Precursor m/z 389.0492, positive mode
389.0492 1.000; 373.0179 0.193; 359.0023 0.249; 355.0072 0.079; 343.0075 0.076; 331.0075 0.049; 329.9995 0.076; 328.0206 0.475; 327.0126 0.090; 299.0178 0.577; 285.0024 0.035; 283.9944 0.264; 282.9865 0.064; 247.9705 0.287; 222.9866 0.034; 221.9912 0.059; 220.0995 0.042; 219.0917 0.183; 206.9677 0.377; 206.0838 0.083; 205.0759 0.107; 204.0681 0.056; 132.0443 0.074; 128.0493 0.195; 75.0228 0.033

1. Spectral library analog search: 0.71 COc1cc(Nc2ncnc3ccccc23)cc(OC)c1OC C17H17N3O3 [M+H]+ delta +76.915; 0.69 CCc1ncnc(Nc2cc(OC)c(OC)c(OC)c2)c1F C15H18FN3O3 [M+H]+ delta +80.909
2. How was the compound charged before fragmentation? [M+H]+
3. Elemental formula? C18H17BrN2O3
4. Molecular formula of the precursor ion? C18H18BrN2O3+
5. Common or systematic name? SGC-GAK-1
6. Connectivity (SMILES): COc1cc(Nc2ccnc3ccc(Br)cc23)cc(OC)c1OC
7. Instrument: Orbitrap ID-X, MSn scans merged into one pseudo-MS2
8. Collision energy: NCE 20/40/45/60 merged
